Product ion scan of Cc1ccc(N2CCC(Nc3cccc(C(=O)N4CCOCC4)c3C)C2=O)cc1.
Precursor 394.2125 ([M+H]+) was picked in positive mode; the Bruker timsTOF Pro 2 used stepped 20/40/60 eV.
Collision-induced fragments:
# over 30%
307.145
# 5 to 30%
394.213 / 120.082 / 247.145 / 174.092 / 175.100 / 279.150 / 134.061 / 160.077
# up to 5%
106.066 / 132.082 / 114.056 / 146.098 / 118.066 / 91.055 / 133.053 / 131.074 / 117.059 / 107.074 / 221.129
CCS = 198.7
